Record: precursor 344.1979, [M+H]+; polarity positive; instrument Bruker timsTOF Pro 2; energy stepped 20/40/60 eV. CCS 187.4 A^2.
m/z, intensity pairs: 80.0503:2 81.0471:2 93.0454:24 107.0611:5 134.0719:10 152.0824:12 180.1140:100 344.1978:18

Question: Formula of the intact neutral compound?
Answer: C19H25N3O3
Question: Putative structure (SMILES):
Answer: CCOCc1nc(C)cc(N2CC3(CCOCC3)C2c2ccco2)n1
